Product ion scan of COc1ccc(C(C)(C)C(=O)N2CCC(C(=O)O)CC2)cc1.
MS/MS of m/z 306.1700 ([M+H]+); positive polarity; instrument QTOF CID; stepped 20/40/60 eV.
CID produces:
STRONG (above 30% of base peak): 149.097 [C10H13O+] | MEDIUM (5-30%): 91.055 [C7H7+], 109.066 [C7H9O+], 121.065 [C8H9O+], 170.118 [C9H16NO2+], 306.170 [C17H24NO4+]
Ion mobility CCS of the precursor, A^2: 171.8
